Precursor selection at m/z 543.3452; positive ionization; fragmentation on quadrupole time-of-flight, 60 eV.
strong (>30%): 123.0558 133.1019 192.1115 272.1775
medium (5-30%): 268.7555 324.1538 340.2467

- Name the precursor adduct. [2M+H]+
- Suggest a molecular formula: C16H21N3O
- Can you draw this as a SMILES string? CCc1ccc(CCNC(=O)c2cc(C)n(C)n2)cc1
- Library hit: N-[2-(4-ethylphenyl)ethyl]-1,5-dimethyl-1H-pyrazole-3-carboxamide
